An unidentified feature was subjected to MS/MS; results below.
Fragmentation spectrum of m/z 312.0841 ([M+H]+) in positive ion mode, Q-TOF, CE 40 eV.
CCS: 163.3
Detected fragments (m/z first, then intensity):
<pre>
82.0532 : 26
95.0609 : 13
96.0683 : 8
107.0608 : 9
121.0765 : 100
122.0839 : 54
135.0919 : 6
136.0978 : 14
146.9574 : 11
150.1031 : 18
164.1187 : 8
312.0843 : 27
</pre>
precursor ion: C13H18N3O2S2+
fragments: 150.1031 C8H12N3+; 136.0978 C8H12N2+; 122.0839 C7H10N2+; 121.0765 C7H9N2+; 82.0532 C4H6N2+
formula: C13H17N3O2S2
rdbe: 7
groups: sulfonamide, thiophene, imidazole
smiles: S(=O)(=O)(c1cccs1)N(C)CC1CCc2nccn2C1
